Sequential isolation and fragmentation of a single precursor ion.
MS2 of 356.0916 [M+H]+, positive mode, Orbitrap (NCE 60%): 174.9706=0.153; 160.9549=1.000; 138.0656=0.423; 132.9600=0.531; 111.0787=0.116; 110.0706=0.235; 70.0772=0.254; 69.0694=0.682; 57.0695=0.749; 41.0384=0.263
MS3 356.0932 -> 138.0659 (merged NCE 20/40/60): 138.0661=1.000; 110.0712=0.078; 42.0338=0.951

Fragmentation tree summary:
C16H20Cl2N3O2+ -(C10H12Cl2O)-> C6H8N3O+
{"formula": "C16H19Cl2N3O2", "name": "1-(2,4-dichlorophenoxy)-1-(3,5-dimethyl-1H-1,2,4-triazol-1-yl)-3,3-dimethyl-2-butanone", "smiles": "Cc1nc(C)n(C(Oc2ccc(Cl)cc2Cl)C(=O)C(C)(C)C)n1"}
